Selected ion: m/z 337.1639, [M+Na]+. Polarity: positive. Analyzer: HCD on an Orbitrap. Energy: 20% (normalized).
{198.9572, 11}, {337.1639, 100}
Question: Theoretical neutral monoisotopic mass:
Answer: 314.1743
Question: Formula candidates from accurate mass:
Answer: C17H22N4O2 (+1.3 ppm), C14H26ClF3N2 (+3.2 ppm), C15H27N2O3P (-4.0 ppm), C12H23ClN8 (+4.0 ppm); 14 CHNOPSFCl formulas within 5 ppm
Question: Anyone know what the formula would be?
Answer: C17H22N4O2
Question: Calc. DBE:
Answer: 9
